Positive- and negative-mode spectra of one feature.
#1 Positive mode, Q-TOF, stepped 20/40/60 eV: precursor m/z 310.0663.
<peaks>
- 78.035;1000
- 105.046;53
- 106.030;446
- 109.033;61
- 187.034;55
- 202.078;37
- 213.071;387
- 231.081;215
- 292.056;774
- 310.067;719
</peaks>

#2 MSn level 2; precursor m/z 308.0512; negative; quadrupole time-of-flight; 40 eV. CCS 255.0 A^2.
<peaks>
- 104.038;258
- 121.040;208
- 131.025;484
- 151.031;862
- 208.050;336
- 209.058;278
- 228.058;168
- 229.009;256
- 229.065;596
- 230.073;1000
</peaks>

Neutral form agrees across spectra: 309.0590 from 310.0663 as [M+H]+; 309.0585 from 308.0512 as [M-H]-.
formula: C13H12FN3O3S
fragments: from the [M+H]+ precursor, 292.056 C13H11FN3O2S+; 231.081 C12H10FN3O+; 202.078 C11H9FN3+; 187.034 C7H8FN2OS+
smiles: CS(=O)(=O)Nc1cc(NC(=O)c2ccccn2)ccc1F
